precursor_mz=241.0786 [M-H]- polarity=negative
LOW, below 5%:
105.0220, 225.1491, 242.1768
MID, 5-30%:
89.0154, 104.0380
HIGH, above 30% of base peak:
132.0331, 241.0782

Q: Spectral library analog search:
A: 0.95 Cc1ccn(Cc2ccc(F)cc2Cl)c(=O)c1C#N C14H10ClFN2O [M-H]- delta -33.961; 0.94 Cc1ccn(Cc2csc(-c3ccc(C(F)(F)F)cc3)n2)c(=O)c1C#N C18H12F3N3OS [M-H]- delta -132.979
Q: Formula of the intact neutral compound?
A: C14H11FN2O
Q: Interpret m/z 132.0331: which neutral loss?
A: C7H6F
Q: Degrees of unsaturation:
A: 10
Q: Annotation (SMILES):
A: c1(C#N)c(C)ccn(Cc2cccc(F)c2)c1=O
Q: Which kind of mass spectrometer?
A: Bruker timsTOF Pro 2
Q: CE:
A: 20/40/60 eV combined
